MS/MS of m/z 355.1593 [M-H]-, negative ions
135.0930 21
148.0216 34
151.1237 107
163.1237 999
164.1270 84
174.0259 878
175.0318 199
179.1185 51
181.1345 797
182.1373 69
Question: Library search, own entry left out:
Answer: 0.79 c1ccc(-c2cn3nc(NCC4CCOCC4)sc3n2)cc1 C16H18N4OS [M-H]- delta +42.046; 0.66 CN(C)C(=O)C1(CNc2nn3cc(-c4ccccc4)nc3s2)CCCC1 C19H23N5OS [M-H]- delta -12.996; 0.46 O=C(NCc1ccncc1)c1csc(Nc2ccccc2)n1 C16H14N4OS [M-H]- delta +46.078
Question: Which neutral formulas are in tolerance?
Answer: C19H24N4OS (-1.4 ppm), C20H30Cl2O (-2.2 ppm), C22H20N4O (+8.0 ppm); 61 CHNOPSFCl formulas within 10 ppm
Question: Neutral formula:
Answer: C19H24N4OS
Question: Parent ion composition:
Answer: C19H23N4OS-
Question: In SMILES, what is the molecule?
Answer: OCCC1(CNc2nn3cc(-c4ccccc4)nc3s2)CCCCC1
Question: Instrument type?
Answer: Bruker timsTOF Pro 2
Question: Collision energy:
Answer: 40 eV
Question: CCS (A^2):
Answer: 193.7
